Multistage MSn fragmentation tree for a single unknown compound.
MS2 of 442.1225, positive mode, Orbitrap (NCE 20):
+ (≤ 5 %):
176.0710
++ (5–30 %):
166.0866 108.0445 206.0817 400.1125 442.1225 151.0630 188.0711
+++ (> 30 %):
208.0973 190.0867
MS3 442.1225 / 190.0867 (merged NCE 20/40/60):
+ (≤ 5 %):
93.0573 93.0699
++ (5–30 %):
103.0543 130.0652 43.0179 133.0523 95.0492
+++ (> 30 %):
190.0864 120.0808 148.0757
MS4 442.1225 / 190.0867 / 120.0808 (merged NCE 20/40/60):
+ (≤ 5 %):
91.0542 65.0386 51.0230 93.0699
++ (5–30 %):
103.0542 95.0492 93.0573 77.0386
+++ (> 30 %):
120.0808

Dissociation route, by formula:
C19H19F3N3O6+, minus C8H7F3N2O4 gives C11H12NO2+, minus C3H2O2 gives C8H10N+
ADDUCT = [M+H]+
FORMULA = C19H18F3N3O6
CLASS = Benzenoids > Benzene and substituted derivatives > Anilides
NAME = Andarine
SMILES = CC(=O)Nc1ccc(OCC(C)(O)C(=O)Nc2ccc([N+](=O)[O-])c(C(F)(F)F)c2)cc1
